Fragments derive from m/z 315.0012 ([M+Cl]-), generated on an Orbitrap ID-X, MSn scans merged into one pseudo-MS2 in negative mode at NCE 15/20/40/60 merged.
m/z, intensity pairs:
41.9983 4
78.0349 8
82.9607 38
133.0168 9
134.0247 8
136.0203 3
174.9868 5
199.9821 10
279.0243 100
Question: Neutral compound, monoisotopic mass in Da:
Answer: 280.0318
Question: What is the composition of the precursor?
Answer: C12H9ClFN2O3S-
Question: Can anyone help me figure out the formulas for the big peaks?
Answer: 279.0243 C12H8FN2O3S-; 199.9821 C7H3FNO3S-; 82.9607 FO2S-
Question: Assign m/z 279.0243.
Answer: C12H8FN2O3S-
Question: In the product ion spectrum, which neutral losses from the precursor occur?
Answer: ClH (hydrogen chloride) to 279.0243
Question: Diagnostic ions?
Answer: 41.9983 = cyanate
Question: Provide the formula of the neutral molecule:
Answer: C12H9FN2O3S
Question: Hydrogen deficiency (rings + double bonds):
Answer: 9
Question: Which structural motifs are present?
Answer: amide, benzene ring, pyridine
Question: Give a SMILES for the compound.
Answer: O=C(Nc1ccc(S(=O)(=O)F)cc1)c1ccncc1
